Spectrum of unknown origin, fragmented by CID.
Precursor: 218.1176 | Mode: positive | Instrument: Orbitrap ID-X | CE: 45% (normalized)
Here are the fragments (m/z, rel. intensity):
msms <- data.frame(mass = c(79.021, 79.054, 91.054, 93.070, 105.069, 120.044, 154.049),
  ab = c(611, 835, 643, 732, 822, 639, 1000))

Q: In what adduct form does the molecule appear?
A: [M+H-H2O]+
Q: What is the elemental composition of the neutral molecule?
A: C13H17NO3
Q: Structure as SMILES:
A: CC(C)C1CCc2[nH]c(=O)c(C(=O)O)cc2C1
